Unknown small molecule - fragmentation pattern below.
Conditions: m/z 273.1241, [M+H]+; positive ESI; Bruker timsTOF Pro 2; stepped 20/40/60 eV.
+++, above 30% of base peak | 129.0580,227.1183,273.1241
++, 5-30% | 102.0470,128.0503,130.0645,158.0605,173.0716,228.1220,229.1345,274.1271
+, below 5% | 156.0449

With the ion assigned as [M+H]+, the free molecule has mass 273.1241 - 1.0073 = 272.1168.
10 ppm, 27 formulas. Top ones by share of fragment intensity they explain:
C7H18ClFN6O2 +1.6 ppm, 47%
C15H16N2O3 +2.7 ppm, 85%
C13H13FN6 -6.4 ppm, 69%
C9H17N6O2P +6.5 ppm, 81%
C8H13FN8O2 +8.4 ppm, 83%
Fragment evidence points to C15H16N2O3; deviation +2.7 ppm, 9 rings plus double bonds.
MS2 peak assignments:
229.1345 C14H17N2O+, loss of carbon dioxide (CO2)
227.1183 C14H15N2O+, loss of formic acid (or H2O + CO) (CH2O2)
173.0716 C10H9N2O+, loss of C5H8O2
158.0605 C10H8NO+, loss of C5H9NO2
156.0449 C10H6NO+, loss of C5H11NO2
129.0580 C9H7N+, loss of C6H10NO3
128.0503 C9H6N+, loss of C6H11NO3
These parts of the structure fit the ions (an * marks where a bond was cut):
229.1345 *C(NC(=O)c1ccc2ncccc2c1)C(C)C
227.1183 *C(NC(=O)c1ccc2ncccc2c1)C(C)C
173.0716 *NC(=O)c1ccc2ncccc2c1
158.0605 *C(=O)c1ccc2ncccc2c1
The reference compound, N(C(=O)c1ccc2ncccc2c1)C(C(=O)O)C(C)C, has the formula C15H16N2O3.
